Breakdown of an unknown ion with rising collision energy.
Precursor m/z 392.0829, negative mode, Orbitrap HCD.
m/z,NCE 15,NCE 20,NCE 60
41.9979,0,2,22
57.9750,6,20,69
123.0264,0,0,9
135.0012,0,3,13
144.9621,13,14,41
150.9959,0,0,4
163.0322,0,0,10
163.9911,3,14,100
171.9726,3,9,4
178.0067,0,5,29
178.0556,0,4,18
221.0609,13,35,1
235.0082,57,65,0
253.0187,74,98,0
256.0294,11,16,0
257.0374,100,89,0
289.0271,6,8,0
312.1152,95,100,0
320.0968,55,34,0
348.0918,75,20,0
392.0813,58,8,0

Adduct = [M-H]-
Fragments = 348.0918 C17H19ClN3OS-, 320.0968 C16H19ClN3S-, 312.1152 C17H18N3OS-, 41.9979 CNO-
Formula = C18H20ClN3O3S
Smiles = CC(C)CC(NC(=O)c1nc(SCc2ccccc2)ncc1Cl)C(=O)O
